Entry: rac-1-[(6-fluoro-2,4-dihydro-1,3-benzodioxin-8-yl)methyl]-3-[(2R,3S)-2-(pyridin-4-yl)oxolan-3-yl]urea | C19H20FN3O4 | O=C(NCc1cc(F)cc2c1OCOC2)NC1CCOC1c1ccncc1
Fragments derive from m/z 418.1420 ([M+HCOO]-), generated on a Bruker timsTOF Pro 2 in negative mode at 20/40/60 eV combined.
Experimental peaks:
m/e: 372.1367,225.0681,418.1417,152.0515,195.0580,178.0305,208.0404,125.0403
Relative: 100,79,15,9,6,4,3,2
assignment: C19H19FN3O4-,C10H10FN2O3-,-,C8H7FNO-,C9H8FN2O2-,C9H5FNO2-,-,C7H6FO-
Collision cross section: 196.9
